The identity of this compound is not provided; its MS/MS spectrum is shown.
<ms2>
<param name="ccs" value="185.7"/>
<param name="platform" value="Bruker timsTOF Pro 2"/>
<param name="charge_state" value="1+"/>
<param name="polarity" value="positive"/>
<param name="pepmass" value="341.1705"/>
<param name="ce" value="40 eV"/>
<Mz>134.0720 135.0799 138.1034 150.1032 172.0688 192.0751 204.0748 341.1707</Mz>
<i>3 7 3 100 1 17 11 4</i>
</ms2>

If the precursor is [M+H]+, then M = 341.1705 - 1.0073 = 340.1632 Da.
Only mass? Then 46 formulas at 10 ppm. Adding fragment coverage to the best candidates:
C22H22F2O -1.9 ppm, 100%
C15H19F3N6 +2.6 ppm, 100%
C17H20N6O2 -4.6 ppm, 100%
C19H23F3O2 -5.3 ppm, 100%
Coverage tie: C15H19F3N6 and C22H22F2O. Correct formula C15H19F3N6, mass error +2.6 ppm, RDBE 8.
Peak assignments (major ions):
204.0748 C8H9F3N3+, loss of C7H11N3
192.0751 C7H9F3N3+, loss of C8H11N3
150.1032 C8H12N3+, loss of C7H8F3N3
Interpreted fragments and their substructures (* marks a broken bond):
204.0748 *Cc1nnc2n1CCC(C(F)(F)F)C2
192.0751 *c1nnc2n1CCC(C(F)(F)F)C2
150.1032 *CNc1cc(C(C)C)ncn1
Our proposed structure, CC(C)c1cc(NCc2nnc3n2CCC(C(F)(F)F)C3)ncn1, matches the formula C15H19F3N6.
